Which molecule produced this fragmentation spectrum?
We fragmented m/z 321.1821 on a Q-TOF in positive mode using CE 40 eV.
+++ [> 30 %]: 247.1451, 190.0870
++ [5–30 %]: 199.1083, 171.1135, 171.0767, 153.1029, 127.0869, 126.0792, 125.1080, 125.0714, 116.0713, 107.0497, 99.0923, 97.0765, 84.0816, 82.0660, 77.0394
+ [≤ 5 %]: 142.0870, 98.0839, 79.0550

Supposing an [M+H]+ ion, M works out to 321.1821 - 1.0073 = 320.1748 Da.
10 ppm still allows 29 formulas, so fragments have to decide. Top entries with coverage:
C10H24N8O2S +1.7 ppm, 98%
C17H24N2O4 +3.8 ppm, 100%
C10H21FN8O3 +8.6 ppm, 100%
Candidate C17H24N2O4 preferred (+3.8 ppm, RDBE 7); candidates such as C10H21FN8O3 achieve the same coverage only with more heteroatom kinds.
Interpretation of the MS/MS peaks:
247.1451 C14H19N2O2+, loss of C3H6O2 (methyl acetate or propionic acid)
199.1083 C9H15N2O3+, loss of C8H10O
190.0870 C11H12NO2+, loss of C6H13NO2
171.1135 C8H15N2O2+, loss of C9H10O2
153.1029 C8H13N2O+, loss of C9H12O3
107.0497 C7H7O+, loss of C10H18N2O3
97.0765 C5H9N2+, loss of C12H16O4
Portions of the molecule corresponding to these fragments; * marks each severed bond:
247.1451 *C(C)N1CCCN(C(=O)Oc2ccccc2)CC1
97.0765 *N1CCCN(*)CC1
Structure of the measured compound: phenyl 4-(1-ethoxy-1-oxopropan-2-yl)-1,4-diazepane-1-carboxylate, C17H24N2O4, CCOC(=O)C(C)N1CCCN(C(=O)Oc2ccccc2)CC1.
